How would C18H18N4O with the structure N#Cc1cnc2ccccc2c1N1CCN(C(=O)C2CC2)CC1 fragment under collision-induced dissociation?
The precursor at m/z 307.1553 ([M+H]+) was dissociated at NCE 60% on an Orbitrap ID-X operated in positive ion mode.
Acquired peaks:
mz:
69.033 70.065 138.091 196.087 170.071 56.049 169.076 67.054 41.038 96.080 71.060 42.034 168.068 95.049 55.054 182.071 122.060 79.054 94.065 155.060
relative abundance:
100 44 43 37 34 33 32 25 19 14 12 12 12 12 9 8 8 7 6 6
